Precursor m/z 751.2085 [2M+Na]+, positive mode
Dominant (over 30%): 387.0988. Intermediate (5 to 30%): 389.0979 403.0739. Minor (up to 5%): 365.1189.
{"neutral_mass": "364.1093", "formula": "C17H20N2O5S", "fragments": "387.0988 C17H20N2NaO5S+", "instrument": "Bruker timsTOF Pro 2", "collision_energy": "20 eV", "ccs": "246.4"}
